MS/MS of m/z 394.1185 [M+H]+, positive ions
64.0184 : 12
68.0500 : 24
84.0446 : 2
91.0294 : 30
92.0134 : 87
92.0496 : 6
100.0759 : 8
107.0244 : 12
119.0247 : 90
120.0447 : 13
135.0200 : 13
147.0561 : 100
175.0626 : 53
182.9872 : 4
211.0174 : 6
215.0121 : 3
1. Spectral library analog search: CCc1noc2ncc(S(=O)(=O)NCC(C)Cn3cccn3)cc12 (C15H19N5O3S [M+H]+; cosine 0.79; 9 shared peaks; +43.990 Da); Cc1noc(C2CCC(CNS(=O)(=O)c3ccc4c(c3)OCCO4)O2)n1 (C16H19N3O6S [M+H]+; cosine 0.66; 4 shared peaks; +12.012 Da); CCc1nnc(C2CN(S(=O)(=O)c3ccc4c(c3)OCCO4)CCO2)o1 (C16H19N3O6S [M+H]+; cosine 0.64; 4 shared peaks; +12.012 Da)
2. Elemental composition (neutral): C16H19N5O5S
3. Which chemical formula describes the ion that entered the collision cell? C16H20N5O5S+
4. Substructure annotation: methoxy, sulfonamide, pyridine, pyrrolidine
5. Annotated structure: CCc1noc2ncc(S(=O)(=O)N3CC(OC)CC3c3nc(C)no3)cc12
6. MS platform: Bruker timsTOF Pro 2
7. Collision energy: 60 eV
8. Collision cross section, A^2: 188.1
